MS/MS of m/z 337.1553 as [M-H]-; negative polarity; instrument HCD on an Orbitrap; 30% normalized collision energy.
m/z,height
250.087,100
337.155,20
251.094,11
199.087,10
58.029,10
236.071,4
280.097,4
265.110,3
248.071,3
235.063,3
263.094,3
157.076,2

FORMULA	C20H22N2O3
SMILES	COc1cccc(C(CNC(C)=O)c2c[nH]c3ccccc23)c1OC
